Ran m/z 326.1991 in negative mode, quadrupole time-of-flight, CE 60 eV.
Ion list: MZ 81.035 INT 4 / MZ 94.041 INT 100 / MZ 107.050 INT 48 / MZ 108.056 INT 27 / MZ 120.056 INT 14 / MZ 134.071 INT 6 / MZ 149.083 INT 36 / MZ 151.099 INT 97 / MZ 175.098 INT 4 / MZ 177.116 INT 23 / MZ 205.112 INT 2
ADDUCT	[M-H]-
FORMULA	C18H25N5O
GROUPS	amide; tertiary amine; benzene ring; piperidine
SMILES	Cc1ccc(CNC(=O)C(C)N2CCC(c3nnc[nH]3)CC2)cc1
NAME	N-[(4-methylphenyl)methyl]-2-[4-(4H-1,2,4-triazol-3-yl)piperidin-1-yl]propanamide
